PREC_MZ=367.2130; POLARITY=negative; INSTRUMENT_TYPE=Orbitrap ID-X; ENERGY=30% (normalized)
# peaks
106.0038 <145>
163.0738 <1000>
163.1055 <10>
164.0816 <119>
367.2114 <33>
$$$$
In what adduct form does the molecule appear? [M-H]-
Identify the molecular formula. C21H28N4O2
RDBE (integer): 10
Please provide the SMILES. c1cc(C(CNc2oc(C(C)(C)C)nc2C#N)N2CCOCC2)ccc1C
